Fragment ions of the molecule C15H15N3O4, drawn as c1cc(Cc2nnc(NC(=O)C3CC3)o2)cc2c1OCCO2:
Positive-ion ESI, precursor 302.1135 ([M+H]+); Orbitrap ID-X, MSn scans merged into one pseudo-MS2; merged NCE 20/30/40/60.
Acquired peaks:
mz | Height | label
51.023 | 0.176 | C4H3+
55.029 | 0.046 | C2H3N2+
69.033 | 0.180 | C4H5O+
77.038 | 0.120 | C6H5+
95.049 | 0.039 | C6H7O+
98.035 | 0.144 | C3H4N3O+
123.044 | 0.089 | C7H7O2+
149.060 | 0.652 | C9H9O2+
234.087 | 1.000 | C11H12N3O3+
302.114 | 0.117 | C15H16N3O4+
